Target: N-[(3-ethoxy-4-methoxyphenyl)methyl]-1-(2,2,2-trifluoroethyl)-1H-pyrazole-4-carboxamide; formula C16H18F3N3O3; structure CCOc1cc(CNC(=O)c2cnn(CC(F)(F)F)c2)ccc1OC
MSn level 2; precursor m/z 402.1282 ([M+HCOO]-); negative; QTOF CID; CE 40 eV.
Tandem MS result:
• 65.0138/5
• 108.0193/7
• 109.0205/100
• 129.0254/12
• 136.0402/4
• 148.0257/7
• 149.0331/81
• 258.0846/3
• 319.0994/3
• 323.1049/3
• 356.1263/6
Collision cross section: 190.9
